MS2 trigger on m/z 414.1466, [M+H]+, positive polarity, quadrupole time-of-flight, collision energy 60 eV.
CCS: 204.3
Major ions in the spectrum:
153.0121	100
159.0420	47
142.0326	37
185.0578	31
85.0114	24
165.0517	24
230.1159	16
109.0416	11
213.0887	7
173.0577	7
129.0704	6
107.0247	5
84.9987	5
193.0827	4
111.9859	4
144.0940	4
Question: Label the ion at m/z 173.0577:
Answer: C9H8F3+
Question: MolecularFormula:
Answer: C19H22F3N3O2S
Question: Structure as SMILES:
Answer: c1(COC)nc(CNC(=O)N2CCC(c3ccc(C(F)(F)F)cc3)CC2)cs1
